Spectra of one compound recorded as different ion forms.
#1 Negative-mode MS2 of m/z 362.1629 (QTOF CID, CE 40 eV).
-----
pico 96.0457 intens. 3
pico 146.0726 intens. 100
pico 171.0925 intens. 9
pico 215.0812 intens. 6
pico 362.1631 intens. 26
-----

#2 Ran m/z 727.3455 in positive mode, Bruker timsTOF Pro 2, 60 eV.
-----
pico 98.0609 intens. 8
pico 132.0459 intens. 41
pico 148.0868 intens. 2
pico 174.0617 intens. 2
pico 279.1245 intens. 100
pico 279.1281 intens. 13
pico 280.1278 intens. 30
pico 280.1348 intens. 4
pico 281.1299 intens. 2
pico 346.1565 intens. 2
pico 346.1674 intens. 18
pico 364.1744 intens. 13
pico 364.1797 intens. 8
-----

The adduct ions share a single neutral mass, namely 363.1702 from 362.1629 as [M-H]-; 363.1691 from 727.3455 as [2M+H]+.
Identify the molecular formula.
C20H21N5O2
Fragment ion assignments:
from the [2M+H]+ precursor, 346.1674 C20H20N5O+; 279.1245 C16H15N4O+; 132.0459 C8H6NO+; 98.0609 C5H8NO+
What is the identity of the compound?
1,3-dimethyl-N-{3-[(2-oxopyrrolidin-1-yl)methyl]phenyl}-1H-pyrazolo[3,4-b]pyridine-5-carboxamide
Can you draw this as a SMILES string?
Cc1nn(C)c2ncc(C(=O)Nc3cccc(CN4CCCC4=O)c3)cc12
